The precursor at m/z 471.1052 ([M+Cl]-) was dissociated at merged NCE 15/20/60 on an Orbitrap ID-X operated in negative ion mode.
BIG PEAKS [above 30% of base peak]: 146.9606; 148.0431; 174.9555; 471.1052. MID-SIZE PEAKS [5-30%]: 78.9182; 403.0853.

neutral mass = 436.1362
formula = C21H29BrN2O3
precursor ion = C21H29BrClN2O3-
diagnostic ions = 78.9182 = bromide
smiles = CC(C)CN1CC(C(=O)NCC2(c3ccc(Br)cc3)CCOCC2)CC1=O
